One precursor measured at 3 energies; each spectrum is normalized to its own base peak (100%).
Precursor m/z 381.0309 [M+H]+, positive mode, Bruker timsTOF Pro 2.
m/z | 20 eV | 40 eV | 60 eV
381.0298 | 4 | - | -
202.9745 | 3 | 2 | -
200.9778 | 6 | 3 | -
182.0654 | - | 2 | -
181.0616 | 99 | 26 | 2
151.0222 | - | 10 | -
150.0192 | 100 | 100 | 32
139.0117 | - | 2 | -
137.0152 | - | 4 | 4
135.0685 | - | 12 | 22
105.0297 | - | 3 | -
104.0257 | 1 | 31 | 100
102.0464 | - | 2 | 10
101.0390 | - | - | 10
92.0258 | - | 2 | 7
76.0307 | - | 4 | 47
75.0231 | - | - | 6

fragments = 181.0616 C8H9N2O3+; 150.0192 C7H4NO3+; 101.0390 C8H5+; 76.0307 C6H4+
formula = C16H13ClN2O5S
smiles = CN(C(=O)c1cccc([N+](=O)[O-])c1)C1CS(=O)(=O)c2ccc(Cl)cc21
